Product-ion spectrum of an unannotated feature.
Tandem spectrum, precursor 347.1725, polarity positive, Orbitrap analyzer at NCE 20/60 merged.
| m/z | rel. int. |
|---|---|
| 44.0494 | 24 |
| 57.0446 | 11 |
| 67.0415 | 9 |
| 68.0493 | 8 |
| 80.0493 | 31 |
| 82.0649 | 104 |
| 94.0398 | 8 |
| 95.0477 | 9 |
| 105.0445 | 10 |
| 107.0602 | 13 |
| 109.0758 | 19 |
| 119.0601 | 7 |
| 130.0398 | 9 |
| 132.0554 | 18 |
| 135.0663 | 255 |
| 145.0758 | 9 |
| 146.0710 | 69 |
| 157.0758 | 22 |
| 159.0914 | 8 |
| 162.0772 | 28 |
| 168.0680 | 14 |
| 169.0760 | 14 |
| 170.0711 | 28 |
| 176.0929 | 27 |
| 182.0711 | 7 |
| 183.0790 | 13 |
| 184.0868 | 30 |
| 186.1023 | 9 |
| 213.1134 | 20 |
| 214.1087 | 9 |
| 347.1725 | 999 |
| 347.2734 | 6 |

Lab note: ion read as [M+H]+, so M = 347.1725 - 1.0073 = 346.1652 Da.
Mass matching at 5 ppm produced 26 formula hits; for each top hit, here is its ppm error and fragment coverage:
C18H18N8 -0.6 ppm, 100%
C10H22N10O2S +1.2 ppm, 79%
C17H22N4O4 +3.2 ppm, 92%
C15H24F2N4OS +3.9 ppm, 73%
C15H19FN8O -3.9 ppm, 100%
Candidate C18H18N8 preferred (-0.6 ppm, RDBE 14); candidates such as C15H19FN8O achieve the same coverage only with more heteroatom kinds.
Identify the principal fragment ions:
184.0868 C11H10N3+, loss of C7H9N5
146.0710 C8H8N3+, loss of C10H11N5
135.0663 C6H7N4+, loss of C12H12N4
82.0649 C5H8N+, loss of C13H11N7
80.0493 C5H6N+, loss of C13H13N7
What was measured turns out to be Cc1nnc2ccc(N3CC4CN(c5cccnc5C#N)CC4C3)nn12, i.e. C18H18N8.
